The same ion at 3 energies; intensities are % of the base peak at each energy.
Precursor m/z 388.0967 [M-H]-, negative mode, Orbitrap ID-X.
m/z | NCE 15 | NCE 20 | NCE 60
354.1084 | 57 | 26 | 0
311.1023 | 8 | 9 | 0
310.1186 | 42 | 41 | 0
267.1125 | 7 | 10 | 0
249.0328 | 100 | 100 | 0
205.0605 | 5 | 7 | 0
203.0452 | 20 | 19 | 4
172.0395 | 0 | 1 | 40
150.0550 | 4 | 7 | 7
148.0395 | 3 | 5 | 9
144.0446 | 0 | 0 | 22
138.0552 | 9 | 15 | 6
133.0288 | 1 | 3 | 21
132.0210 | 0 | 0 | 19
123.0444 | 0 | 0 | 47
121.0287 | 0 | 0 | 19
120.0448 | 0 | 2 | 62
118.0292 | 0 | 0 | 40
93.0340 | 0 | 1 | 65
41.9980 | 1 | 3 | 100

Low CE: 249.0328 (C11H9N2O3S-) most intense. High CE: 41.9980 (CNO-) most intense.
FRAGMENTS	354.1084 C18H16N3O5-, 310.1186 C17H16N3O3-, 249.0328 C11H9N2O3S-, 203.0452 C10H7N2O3-, 138.0552 C7H8NO2-, 133.0288 C8H5O2-, 123.0444 C7H7O2-, 121.0287 C7H5O2-
FORMULA	C18H19N3O5S
CLASS	Beta lactams
NAME	Cefprozil
SMILES	CC=CC1=C(C(=O)O)N2C(=O)C(NC(=O)C(N)c3ccc(O)cc3)C2SC1
